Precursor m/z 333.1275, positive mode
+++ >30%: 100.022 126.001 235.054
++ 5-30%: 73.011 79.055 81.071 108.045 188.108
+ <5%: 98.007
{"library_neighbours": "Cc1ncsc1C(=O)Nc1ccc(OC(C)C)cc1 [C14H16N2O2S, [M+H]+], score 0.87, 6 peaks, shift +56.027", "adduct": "[M+H]+", "candidate_formulas": "C17H20N2O3S (+2.3 ppm), C15H25O4PS (-2.7 ppm), C11H20ClF3N4O2 (-7.4 ppm), C14H24N2O3S2 (-7.9 ppm), C10H25N2O6PS (+9.4 ppm); 74 CHNOPSFCl formulas within 10 ppm", "formula": "C17H20N2O3S", "precursor_ion": "C17H21N2O3S+", "fragments": "235.054 C11H11N2O2S+, 126.001 C5H4NOS+, 100.022 C4H6NS+", "smiles": "Cc1ncsc1C(=O)Nc1ccc(OC2CCCCC2O)cc1", "name": "N-{4-[(2-hydroxycyclohexyl)oxy]phenyl}-4-methyl-1,3-thiazole-5-carboxamide", "instrument": "Bruker timsTOF Pro 2", "collision_energy": "40 eV", "ccs": "184.3"}
